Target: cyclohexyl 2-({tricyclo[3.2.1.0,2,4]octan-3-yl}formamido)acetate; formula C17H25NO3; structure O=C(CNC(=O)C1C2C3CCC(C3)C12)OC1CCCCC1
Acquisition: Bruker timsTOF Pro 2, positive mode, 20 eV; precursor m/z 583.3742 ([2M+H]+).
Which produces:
# Major (30-100%)
292.191 [C17H26NO3+]
# Moderate (5-30%)
210.114 [C11H16NO3+]
# Minor (0-5%)
211.136
